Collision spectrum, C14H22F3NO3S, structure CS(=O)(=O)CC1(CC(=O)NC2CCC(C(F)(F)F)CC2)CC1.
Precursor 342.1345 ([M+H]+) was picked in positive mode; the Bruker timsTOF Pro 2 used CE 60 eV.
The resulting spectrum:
|| m/z || abundance ||
|| 77.021 || 3 ||
|| 81.002 || 17 ||
|| 81.071 || 2 ||
|| 83.031 || 6 ||
|| 83.050 || 7 ||
|| 84.058 || 4 ||
|| 85.045 || 6 ||
|| 91.056 || 32 ||
|| 95.030 || 10 ||
|| 95.050 || 3 ||
|| 96.038 || 5 ||
|| 103.036 || 15 ||
|| 109.046 || 79 ||
|| 111.061 || 100 ||
|| 123.042 || 6 ||
|| 131.067 || 58 ||
|| 147.048 || 3 ||
Collision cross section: 176.5
